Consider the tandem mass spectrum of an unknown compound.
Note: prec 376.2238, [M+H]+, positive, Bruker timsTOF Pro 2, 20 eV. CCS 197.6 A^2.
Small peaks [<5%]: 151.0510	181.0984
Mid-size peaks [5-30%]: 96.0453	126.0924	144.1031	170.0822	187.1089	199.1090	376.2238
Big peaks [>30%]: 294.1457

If [M+H]+ is correct, the neutral compound is 376.2238 - 1.0073 = 375.2165 Da.
Elemental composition C20H29N3O4 (+1.9 ppm, RDBE 8), picked from 40 formulas within 10 ppm.
Main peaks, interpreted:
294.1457 C14H20N3O4+, loss of C6H10
199.1090 C9H15N2O3+, loss of C11H15NO
187.1089 C8H15N2O3+, loss of C12H15NO
126.0924 C7H12NO+, loss of C13H18N2O3
96.0453 C5H6NO+, loss of C15H24N2O3
Bond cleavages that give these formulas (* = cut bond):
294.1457 *Oc1ccc(CNC(=O)N2CCCC(CC(=O)O)C2)cn1
199.1090 *CNC(=O)N1CCCC(CC(=O)O)C1
187.1089 *NC(=O)N1CCCC(CC(=O)O)C1
96.0453 *Oc1ccc(*)cn1
Hence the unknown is O=C(O)CC1CCCN(C(=O)NCc2ccc(OC3CCCCC3)nc2)C1, corresponding to C20H29N3O4.
